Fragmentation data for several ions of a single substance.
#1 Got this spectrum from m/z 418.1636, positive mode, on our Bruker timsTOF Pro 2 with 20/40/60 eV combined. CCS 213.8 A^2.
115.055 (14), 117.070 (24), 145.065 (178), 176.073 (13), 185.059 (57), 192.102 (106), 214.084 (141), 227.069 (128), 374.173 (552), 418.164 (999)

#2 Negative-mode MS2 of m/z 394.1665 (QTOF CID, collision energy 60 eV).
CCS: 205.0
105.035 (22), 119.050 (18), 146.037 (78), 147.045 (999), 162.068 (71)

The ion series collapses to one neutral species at 395.1744 from 418.1636 as [M+Na]+; 395.1738 from 394.1665 as [M-H]-.
Determine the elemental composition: C23H25NO5. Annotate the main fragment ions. from the [M+Na]+ precursor, 374.173 C22H25NNaO3+; 227.069 C12H12NaO3+; 214.084 C11H13NNaO2+; 192.102 C11H14NO2+; 145.065 C10H9O+. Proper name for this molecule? 2-[2-(2,3-dihydro-1H-indene-5-carbonyl)-6,7-dimethoxy-1,2,3,4-tetrahydroisoquinolin-1-yl]acetic acid. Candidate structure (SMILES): COc1cc2c(cc1OC)C(CC(=O)O)N(C(=O)c1ccc3c(c1)CCC3)CC2.
